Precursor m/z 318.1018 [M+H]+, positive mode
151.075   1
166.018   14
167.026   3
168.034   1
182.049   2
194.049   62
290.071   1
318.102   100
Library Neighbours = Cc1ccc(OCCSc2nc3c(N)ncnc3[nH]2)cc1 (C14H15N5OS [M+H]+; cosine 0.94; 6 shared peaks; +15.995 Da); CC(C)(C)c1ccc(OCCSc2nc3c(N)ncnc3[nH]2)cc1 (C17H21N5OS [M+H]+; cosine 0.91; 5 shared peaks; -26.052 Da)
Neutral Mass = 317.0946
Formula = C14H15N5O2S
Fragments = 194.049 C7H8N5S+; 166.018 C5H4N5S+
Smiles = COc1ccccc1OCCSc1nc2ncnc(N)c2[nH]1
Instrument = Orbitrap ID-X
Collision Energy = NCE 20
